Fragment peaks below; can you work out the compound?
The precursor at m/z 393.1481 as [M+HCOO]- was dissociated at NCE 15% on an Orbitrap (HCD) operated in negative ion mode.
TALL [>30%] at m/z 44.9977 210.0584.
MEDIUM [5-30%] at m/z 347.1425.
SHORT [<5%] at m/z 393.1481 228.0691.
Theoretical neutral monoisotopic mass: 348.1508
Parent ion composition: C19H25N2O5S-
Which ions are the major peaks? 347.1425 C18H23N2O3S-; 210.0584 C10H12NO2S-
What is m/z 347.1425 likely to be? C18H23N2O3S-
Characteristic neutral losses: CH2O2 (formic acid from the adduct) to 347.1425
Identify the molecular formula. C18H24N2O3S
DBE: 8
Substructures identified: alcohol; urea; benzene ring; thiophene
Proposed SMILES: CCOc1ccccc1NC(=O)NCCC(CCO)c1cccs1
